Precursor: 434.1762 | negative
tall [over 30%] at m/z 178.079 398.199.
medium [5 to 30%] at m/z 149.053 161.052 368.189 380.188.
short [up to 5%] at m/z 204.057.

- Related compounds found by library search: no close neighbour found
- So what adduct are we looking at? [M+Cl]-
- Formula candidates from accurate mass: C21H26FN5O2 (-0.6 ppm), C16H35ClN3O4P (+3.6 ppm), C19H31FN3O3P (-4.8 ppm), C22H35Cl2NO (-6.9 ppm), C18H30ClN5O3 (+7.7 ppm); 62 CHNOPSFCl formulas within 10 ppm
- Formula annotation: C21H26FN5O2
- Determine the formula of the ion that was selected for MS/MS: C21H26ClFN5O2-
- Peak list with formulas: 398.199 C21H25FN5O2-; 380.188 C21H23FN5O-; 368.189 C20H23FN5O-; 178.079 C9H9FN3-; 161.052 C9H6FN2-; 149.053 C8H6FN2-
- Suggested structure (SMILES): CC(C)n1nccc1C1OCCCC1C(=O)NCCc1nc2cc(F)ccc2[nH]1
- Which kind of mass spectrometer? Bruker timsTOF Pro 2
- CE: 40 eV
- CCS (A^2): 287.2
